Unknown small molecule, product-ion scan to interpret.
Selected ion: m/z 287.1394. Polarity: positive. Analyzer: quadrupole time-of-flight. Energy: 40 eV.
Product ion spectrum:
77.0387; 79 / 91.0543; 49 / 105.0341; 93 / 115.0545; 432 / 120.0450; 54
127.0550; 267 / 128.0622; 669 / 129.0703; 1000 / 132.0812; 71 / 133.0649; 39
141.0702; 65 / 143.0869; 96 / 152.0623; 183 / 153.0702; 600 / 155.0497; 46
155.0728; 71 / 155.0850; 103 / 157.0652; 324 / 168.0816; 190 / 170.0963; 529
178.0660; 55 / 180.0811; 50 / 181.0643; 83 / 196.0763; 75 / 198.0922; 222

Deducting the [M+H]+ adduct from the precursor gives 287.1394 - 1.0073 = 286.1321 Da.
Of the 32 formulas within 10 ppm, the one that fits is C16H18N2O3 (+1.3 ppm, RDBE 9).
Taking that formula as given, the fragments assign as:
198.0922 C13H12NO+, loss of C3H7NO2
170.0963 C12H12N+, loss of C4H7NO3
168.0816 C12H10N+, loss of C4H9NO3
155.0850 C12H11+, loss of C4H8N2O3
153.0702 C12H9+, loss of C4H10N2O3
152.0623 C12H8+, loss of C4H11N2O3
115.0545 C9H7+, loss of C7H12N2O3
Assign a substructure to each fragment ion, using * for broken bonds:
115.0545 *C(*)C=Cc1ccccc1
Match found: C16H18N2O3 / CCOC(=O)C1=C(C)NC(=O)NC1C=Cc1ccccc1
The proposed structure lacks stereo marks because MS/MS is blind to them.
